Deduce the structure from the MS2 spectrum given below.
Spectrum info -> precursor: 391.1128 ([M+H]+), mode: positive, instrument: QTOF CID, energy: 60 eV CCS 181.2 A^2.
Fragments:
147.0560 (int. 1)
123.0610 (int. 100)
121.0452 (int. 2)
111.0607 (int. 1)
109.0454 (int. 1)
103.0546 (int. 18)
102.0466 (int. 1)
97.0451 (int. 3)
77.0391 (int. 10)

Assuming [M+H]+, subtracting the adduct gives 391.1128 - 1.0073 = 390.1055 Da for the neutral.
171 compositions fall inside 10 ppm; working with C19H19FN2O4S (+1.5 ppm; RDBE 11).
With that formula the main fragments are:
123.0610 C8H8F+, loss of C11H12N2O4S
103.0546 C8H7+, loss of C11H13FN2O4S
77.0391 C6H5+, loss of C13H15FN2O4S; phenyl
Each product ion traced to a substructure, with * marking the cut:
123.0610 *Cc1ccc(F)cc1C
103.0546 *Cc1ccc(*)cc1C
77.0391 *c1ccc(*)cc1
Result: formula C19H19FN2O4S, SMILES COc1ccc(-c2noc(C(C)S(=O)(=O)Cc3ccc(F)cc3C)n2)cc1
